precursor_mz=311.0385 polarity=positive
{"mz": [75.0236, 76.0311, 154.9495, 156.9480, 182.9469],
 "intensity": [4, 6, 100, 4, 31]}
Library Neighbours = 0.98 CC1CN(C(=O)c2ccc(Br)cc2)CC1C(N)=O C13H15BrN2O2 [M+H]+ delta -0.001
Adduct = [M+H]+
Neutral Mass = 310.0317
Formula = C13H15BrN2O2
Smiles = NC(=O)C1CCN(C(=O)c2ccccc2Br)CC1
Instrument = Bruker timsTOF Pro 2
Collision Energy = 60 eV
Ccs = 156.5
